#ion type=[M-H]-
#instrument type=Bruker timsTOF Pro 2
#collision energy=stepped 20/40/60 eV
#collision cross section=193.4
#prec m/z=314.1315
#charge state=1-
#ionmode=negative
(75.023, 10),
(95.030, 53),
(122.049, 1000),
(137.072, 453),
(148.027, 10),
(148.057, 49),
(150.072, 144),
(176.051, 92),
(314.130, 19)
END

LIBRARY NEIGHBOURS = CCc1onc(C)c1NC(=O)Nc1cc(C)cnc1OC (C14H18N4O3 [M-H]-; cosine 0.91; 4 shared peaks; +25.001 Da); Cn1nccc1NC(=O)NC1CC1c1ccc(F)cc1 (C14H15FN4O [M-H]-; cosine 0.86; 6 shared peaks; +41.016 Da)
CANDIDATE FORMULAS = C18H22NO2P (-0.1 ppm), C11H26ClN3O3S (+1.4 ppm), C17H18FN3O2 (+1.5 ppm), C15H23FNO3P (-3.8 ppm); 33 CHNOPSFCl formulas within 10 ppm
FORMULA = C17H18FN3O2
GROUPS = methoxy, urea, benzene ring, pyridine, aryl fluoride
SMILES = COc1ccc(NC(=O)NC2CC2c2cccc(F)c2)c(C)n1
NAME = 3-[(1R,2S)-2-(3-fluorophenyl)cyclopropyl]-1-(6-methoxy-2-methylpyridin-3-yl)urea
